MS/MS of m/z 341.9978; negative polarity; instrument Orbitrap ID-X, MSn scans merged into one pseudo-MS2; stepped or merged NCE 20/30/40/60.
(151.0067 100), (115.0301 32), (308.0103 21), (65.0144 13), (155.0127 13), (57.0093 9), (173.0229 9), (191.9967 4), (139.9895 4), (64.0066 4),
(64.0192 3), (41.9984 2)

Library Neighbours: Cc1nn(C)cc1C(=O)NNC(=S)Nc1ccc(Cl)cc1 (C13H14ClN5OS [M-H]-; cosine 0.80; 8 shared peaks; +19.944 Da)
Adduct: [M-H]-
Formula: C12H11Cl2N5OS
Fragments: 155.0127 C5H4ClN4-, 65.0144 C3HN2-, 57.0093 CHN2O-
Diagnostic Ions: 41.9984 = cyanate
Groups: amide; aniline nitrogen; benzene ring; pyrazole; aryl chloride
Name: 2-[(4-chloro-1-methyl-1H-pyrazol-3-yl)carbonyl]-N-(3-chlorophenyl)hydrazinecarbothioamide
Smiles: Cn1cc(Cl)c(C(=O)NNC(=S)Nc2cccc(Cl)c2)n1
